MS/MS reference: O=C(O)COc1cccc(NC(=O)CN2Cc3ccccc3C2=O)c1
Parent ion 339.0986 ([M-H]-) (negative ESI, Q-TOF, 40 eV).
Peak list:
222.0543 999
134.0255 962
257.0939 841
281.0945 639
108.0445 377
223.0669 369
238.0855 275
236.0747 273
172.0380 214
172.0421 166
107.0512 156
259.0970 139
90.0344 135
148.0380 91
CCS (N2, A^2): 191.2
